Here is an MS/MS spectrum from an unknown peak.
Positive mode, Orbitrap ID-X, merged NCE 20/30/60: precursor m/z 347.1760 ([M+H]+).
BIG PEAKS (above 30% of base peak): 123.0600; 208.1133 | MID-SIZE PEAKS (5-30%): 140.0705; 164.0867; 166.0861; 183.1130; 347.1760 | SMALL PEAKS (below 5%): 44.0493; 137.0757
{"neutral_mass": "346.1693", "precursor_ion": "C19H24FN2O3+", "fragments": "208.1133 C12H15FNO+; 166.0861 C9H12NO2+; 164.0867 C10H11FN+; 140.0705 C7H10NO2+; 123.0600 C8H8F+", "formula": "C19H23FN2O3", "rdbe": "9", "groups": "amide; methoxy; benzene ring; pyridine; aryl fluoride", "smiles": "c1(OC)cc(C)n(CCNC(=O)CCc2ccc(F)c(C)c2)c(=O)c1"}
